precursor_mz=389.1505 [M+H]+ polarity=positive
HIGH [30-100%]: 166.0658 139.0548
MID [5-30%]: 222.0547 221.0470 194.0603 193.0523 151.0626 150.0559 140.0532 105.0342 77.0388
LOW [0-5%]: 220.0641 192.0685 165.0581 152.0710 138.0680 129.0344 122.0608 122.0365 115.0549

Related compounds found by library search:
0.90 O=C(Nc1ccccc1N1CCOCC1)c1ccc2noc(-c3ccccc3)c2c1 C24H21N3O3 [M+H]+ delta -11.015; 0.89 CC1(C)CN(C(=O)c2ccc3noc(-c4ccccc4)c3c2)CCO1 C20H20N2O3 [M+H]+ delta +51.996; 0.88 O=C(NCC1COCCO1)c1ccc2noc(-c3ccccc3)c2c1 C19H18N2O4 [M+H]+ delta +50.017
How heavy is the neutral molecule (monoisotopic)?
388.1423
Formula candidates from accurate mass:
C15H22ClFN6O3 (+1.6 ppm), C23H20N2O4 (+2.4 ppm), C15H22ClF5N4 (-5.4 ppm); 128 CHNOPSFCl formulas within 10 ppm
Elemental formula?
C23H20N2O4
Resolved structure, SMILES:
c12cc(C(=O)N(C)c3ccc(OC)c(OC)c3)ccc1noc2-c1ccccc1
What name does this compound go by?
N-(3,4-dimethoxyphenyl)-N-methyl-3-phenyl-2,1-benzoxazole-5-carboxamide
Instrument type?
Bruker timsTOF Pro 2
CE:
60 eV
Collision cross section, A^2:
191.2
